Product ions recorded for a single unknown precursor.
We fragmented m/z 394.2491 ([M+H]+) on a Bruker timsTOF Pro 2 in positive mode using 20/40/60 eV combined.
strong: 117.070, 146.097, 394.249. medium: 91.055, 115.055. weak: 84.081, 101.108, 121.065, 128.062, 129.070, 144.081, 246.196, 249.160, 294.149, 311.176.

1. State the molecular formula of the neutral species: C24H31N3O2
2. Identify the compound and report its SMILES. N(Cc1cccc2c1CCNC2)C1CCN(C(=O)Cc2ccccc2OC)CC1
3. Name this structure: 2-(2-methoxyphenyl)-1-(4-{[(1,2,3,4-tetrahydroisoquinolin-5-yl)methyl]amino}piperidin-1-yl)ethan-1-one
